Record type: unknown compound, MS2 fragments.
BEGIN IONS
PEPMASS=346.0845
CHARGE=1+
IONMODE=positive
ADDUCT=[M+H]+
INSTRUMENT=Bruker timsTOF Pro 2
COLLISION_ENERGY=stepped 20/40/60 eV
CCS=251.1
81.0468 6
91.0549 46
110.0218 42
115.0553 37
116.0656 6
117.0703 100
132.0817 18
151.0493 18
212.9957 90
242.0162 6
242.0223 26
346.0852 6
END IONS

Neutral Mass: 345.0759
Formula: C14H14F3N3O2S
Smiles: O=S(=O)(NCC1Cc2ccccc21)c1cnn(CC(F)(F)F)c1
